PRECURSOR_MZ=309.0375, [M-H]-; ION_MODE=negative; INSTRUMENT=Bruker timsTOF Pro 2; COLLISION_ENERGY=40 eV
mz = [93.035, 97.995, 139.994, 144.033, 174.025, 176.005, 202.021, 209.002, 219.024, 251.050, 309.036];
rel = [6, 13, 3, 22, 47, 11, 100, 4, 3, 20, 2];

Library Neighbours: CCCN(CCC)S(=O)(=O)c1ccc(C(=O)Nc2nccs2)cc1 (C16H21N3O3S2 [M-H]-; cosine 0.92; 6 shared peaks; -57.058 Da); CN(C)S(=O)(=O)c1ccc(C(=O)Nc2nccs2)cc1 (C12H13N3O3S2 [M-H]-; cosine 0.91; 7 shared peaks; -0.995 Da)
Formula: C13H14N2O3S2
Fragments: 202.021 C10H6N2OS-, 97.995 C3H2N2S-
Smiles: CC(C)S(=O)(=O)c1ccc(C(=O)Nc2nccs2)cc1
